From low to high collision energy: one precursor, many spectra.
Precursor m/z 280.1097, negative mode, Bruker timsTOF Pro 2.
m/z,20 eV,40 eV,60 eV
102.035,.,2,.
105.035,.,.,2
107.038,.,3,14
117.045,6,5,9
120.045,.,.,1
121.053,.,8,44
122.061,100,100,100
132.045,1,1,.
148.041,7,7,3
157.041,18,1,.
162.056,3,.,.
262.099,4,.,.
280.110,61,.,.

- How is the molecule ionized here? [M-H]-
- Formula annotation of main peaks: 157.041 C9H5N2O-; 122.061 C7H8NO-; 121.053 C7H7NO-; 107.038 C6H5NO-
- From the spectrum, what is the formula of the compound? C16H15N3O2
- Which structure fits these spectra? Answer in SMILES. N(C(=O)Cn1ncc2ccccc21)c1cccc(C)c1O
